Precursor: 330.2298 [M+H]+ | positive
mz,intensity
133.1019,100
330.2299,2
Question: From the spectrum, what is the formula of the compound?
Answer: C18H27N5O
Question: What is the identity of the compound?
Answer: 4-methoxy-1-{1-[(2,4,6-trimethylphenyl)methyl]-1H-1,2,3,4-tetrazol-5-yl}azepane
Question: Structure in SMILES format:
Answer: COC1CCCN(c2nnnn2Cc2c(C)cc(C)cc2C)CC1
Question: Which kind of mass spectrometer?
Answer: Bruker timsTOF Pro 2
Question: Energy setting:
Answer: 20 eV
Question: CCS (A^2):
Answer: 180.9
